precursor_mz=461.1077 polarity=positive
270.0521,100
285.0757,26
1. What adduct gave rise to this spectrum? [M+H]+
2. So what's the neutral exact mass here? 460.1006
3. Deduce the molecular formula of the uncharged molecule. C22H20O11
4. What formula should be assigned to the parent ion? C22H21O11+
5. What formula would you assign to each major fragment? 285.0757 C16H13O5+; 270.0521 C15H10O5+
6. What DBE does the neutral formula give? 13
7. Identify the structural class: Phenylpropanoids and polyketides > Flavonoids > Flavonoid glycosides
8. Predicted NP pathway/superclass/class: Shikimates and Phenylpropanoids > Flavonoids > Flavones
9. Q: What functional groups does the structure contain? carboxylic acid; phenol; alcohol; methoxy; glycoside; benzene ring
10. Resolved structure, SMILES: COc1c(OC2OC(C(=O)O)C(O)C(O)C2O)cc(O)c2c(=O)cc(-c3ccccc3)oc12
11. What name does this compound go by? Wogonoside
12. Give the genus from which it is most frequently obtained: Scutellaria
13. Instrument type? Orbitrap ID-X
14. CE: NCE 60%
